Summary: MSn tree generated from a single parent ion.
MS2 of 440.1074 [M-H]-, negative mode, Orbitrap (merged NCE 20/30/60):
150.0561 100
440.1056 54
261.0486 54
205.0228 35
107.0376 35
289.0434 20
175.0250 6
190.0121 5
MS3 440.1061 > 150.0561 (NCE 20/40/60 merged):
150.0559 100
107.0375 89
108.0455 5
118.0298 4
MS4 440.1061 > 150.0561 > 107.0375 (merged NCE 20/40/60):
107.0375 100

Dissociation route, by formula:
C19H17F3N3O6- -(C11H9F3N2O4)-> C8H8NO2- -(C2H3O)-> C6H5NO-
Q: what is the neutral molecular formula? C19H18F3N3O6
Please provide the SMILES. CC(=O)Nc1ccc(OCC(C)(O)C(=O)Nc2ccc([N+](=O)[O-])c(C(F)(F)F)c2)cc1
Title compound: Andarine
